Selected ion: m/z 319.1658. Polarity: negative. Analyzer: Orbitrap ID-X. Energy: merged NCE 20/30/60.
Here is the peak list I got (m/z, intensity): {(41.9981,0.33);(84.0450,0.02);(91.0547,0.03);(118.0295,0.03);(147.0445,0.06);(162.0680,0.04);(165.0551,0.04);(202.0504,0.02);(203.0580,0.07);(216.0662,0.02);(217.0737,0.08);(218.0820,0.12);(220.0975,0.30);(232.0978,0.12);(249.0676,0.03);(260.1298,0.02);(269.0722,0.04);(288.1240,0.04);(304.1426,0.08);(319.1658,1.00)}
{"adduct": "[M-H]-", "candidate_formulas": "C17H24N2O4 (-1.7 ppm), C12H24F4N2O3 (+2.4 ppm), C8H23F3N8S (+3.8 ppm); 12 CHNOPSFCl formulas within 5 ppm", "formula": "C17H24N2O4", "smiles": "C=CCc1cc(C(=O)NCCCC(=O)NC)cc(OC)c1OC"}
